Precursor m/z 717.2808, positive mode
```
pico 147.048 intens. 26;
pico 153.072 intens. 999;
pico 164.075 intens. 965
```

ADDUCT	[2M+H]+
NEUTRAL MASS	358.1363
FORMULA	C16H23FN2O4S
FRAGMENTS	164.075 C6H14NO2S+
SMILES	COc1cccc(F)c1C(C)NC(=O)NC1CCC(C)S(=O)(=O)C1
NAME	3-[1-(2-fluoro-6-methoxyphenyl)ethyl]-1-(6-methyl-1,1-dioxo-1lambda6-thian-3-yl)urea
INSTRUMENT	Bruker timsTOF Pro 2
COLLISION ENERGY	60 eV
CCS	256.8
